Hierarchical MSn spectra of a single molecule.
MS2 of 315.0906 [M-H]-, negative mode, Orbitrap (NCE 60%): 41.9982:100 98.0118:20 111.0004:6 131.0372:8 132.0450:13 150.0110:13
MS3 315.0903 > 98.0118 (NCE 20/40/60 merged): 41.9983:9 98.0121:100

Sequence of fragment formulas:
C17H16ClN2O2- -(C14H14Cl)-> C3H2N2O2-
1. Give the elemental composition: C17H17ClN2O2
2. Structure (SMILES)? CC(NC(=O)CNC(=O)c1cccc(Cl)c1)c1ccccc1
